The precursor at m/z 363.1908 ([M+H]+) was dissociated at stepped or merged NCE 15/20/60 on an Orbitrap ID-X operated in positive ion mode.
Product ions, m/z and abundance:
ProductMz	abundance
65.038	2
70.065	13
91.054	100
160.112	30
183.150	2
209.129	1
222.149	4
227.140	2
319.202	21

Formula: C19H26N2O5
Name: Prolylleucine
Smiles: CC(C)CC(NC(=O)C1CCCN1C(=O)OCc1ccccc1)C(=O)O
